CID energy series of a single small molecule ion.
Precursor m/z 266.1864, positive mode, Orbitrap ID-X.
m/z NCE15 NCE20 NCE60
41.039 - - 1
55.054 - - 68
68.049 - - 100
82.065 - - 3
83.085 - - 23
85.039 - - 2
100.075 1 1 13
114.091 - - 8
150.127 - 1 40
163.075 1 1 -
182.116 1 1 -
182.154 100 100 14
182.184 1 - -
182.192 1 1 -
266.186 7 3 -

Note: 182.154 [C11H20NO+] is the top peak at low CE, replaced by 68.049 [C4H6N+] once the energy is high.
{"adduct": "[M+H]+", "fragments": "182.154 C11H20NO+; 150.127 C10H16N+; 100.075 C5H10NO+; 83.085 C6H11+; 68.049 C4H6N+; 55.054 C4H7+", "formula": "C14H23N3O2", "smiles": "COC1CC(c2nnc(C)o2)N(CC2CCCC2)C1"}
